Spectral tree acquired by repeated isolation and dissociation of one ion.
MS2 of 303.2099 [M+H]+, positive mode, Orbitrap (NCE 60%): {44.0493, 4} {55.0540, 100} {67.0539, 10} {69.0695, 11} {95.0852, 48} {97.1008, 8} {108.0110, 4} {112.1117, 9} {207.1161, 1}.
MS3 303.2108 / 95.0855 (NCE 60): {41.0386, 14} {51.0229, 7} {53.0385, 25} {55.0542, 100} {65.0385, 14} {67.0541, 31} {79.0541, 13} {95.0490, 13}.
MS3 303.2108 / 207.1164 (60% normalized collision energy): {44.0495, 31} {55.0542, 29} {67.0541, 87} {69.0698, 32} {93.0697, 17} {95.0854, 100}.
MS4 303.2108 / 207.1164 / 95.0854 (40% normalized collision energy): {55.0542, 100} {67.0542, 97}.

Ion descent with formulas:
C15H31N2O2S+, minus C8H20N2O2S gives C7H11+
C15H31N2O2S+, minus C7H12 gives C8H19N2O2S+, minus CH8N2O2S gives C7H11+
{"formula": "C15H30N2O2S", "smiles": "CC(NCC1CCCCC1NS(C)(=O)=O)C1CCCC1"}
